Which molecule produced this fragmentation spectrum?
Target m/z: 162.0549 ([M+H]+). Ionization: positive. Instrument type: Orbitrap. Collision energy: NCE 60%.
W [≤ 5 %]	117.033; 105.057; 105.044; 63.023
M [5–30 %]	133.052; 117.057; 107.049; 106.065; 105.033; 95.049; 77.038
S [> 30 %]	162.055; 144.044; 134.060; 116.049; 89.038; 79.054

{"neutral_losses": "H2O (water) to 144.044, CO (carbon monoxide) to 134.060", "formula": "C9H7NO2", "class": "Organoheterocyclic compounds / Quinolines and derivatives", "groups": "phenol; benzene ring; pyridine", "smiles": "Oc1cnc2c(O)cccc2c1", "name": "Jineol", "reported_from": "Scolopendra subspinipes"}
